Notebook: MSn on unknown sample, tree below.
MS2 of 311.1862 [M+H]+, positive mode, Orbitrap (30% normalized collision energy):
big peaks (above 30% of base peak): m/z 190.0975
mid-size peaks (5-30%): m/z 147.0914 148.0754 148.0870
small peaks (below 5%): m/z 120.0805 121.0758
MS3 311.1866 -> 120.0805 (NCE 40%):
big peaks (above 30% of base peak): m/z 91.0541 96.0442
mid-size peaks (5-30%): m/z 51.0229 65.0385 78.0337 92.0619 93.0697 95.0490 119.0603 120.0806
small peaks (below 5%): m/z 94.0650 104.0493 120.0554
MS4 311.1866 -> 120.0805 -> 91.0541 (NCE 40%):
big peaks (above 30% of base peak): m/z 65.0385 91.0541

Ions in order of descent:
C18H23N4O+ -(C10H13N3O)-> C8H10N+ -(CH3N)-> C7H7+
{"formula": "C18H22N4O", "smiles": "Cc1ccc(N(C)C(=O)N2CCN(c3ccccn3)CC2)cc1"}
